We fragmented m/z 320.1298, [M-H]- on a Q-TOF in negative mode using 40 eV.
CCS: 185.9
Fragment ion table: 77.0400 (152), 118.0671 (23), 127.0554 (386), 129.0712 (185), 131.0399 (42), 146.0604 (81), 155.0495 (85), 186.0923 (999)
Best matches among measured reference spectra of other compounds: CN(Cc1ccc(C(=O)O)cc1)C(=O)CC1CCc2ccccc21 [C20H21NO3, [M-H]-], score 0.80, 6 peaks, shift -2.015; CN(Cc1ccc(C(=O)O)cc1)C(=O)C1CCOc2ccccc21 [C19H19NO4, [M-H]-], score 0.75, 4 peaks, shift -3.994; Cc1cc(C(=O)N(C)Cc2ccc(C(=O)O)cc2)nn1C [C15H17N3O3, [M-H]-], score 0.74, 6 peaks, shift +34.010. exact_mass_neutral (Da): 321.1365. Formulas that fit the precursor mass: C20H19NO3 (+1.8 ppm), C9H22ClF2N5O3 (-2.6 ppm), C7H22Cl2FN9 (+3.6 ppm), C15H19F4NO2 (+5.9 ppm); 38 CHNOPSFCl formulas within 10 ppm. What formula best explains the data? C20H19NO3. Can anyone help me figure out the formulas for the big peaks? 186.0923 C12H12NO-; 129.0712 C10H9-; 127.0554 C10H7-. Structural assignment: CN(Cc1ccc(C(=O)O)cc1)C(=O)C1C2Cc3ccccc3C21.
